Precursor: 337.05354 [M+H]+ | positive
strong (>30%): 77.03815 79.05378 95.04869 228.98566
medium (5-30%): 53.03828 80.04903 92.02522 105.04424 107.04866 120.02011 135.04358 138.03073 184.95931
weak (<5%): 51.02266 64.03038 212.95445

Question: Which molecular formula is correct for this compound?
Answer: C15H17BrN2O2
Question: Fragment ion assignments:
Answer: 228.98566 C9H10BrO2+, 212.95445 C8H6BrO2+, 184.95931 C7H6BrO+, 135.04358 C8H7O2+, 107.04866 C7H7O+, 105.04424 C6H5N2+, 80.04903 C5H6N+, 77.03815 C6H5+
Question: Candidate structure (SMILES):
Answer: COc1cc(CNCc2ccncc2)cc(Br)c1OC
Question: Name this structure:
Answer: N-(3-bromo-4,5-dimethoxybenzyl)-N-(4-pyridinylmethyl)amine
Question: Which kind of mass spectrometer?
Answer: Orbitrap ID-X
Question: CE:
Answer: 60% (normalized)
